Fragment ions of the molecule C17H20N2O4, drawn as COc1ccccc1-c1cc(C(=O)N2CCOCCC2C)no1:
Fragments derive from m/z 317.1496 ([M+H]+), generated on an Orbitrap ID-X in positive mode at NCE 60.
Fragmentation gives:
mz = 44.0495,45.0335,55.0542,70.0286,88.0392,91.0541,116.0494,135.0441,142.0525,158.0474,201.0659,220.0606
Rel. Int. = 13.2,28.9,21.6,25.2,11.9,27.1,29.6,100.0,17.4,38.1,51.9,42.8
label = C2H6N+,C2H5O+,C4H7+,C3H4NO+,C3H6NO2+,C7H7+,C8H6N+,-,C9H6N2+,C9H6N2O+,C11H9N2O2+,-
